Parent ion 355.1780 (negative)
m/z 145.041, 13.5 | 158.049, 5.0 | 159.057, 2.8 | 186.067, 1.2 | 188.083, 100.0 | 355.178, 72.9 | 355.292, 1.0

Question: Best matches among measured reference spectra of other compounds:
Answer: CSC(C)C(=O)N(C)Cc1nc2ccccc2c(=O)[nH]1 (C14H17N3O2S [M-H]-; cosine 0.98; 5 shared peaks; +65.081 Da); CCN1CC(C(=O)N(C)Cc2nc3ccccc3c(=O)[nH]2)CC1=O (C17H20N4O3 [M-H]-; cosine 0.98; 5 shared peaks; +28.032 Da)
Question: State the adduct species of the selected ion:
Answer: [M-H]-
Question: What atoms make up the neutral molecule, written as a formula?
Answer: C19H24N4O3
Question: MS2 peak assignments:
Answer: 188.083 C10H10N3O-, 158.049 C9H6N2O-, 145.041 C8H5N2O-
Question: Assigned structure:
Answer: C1(C(=O)N(C)Cc2nc3ccccc3c(=O)[nH]2)CCCN(C(=O)CC)C1
Question: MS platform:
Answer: Bruker timsTOF Pro 2
Question: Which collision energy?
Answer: stepped 20/40/60 eV
Question: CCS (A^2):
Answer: 185.3
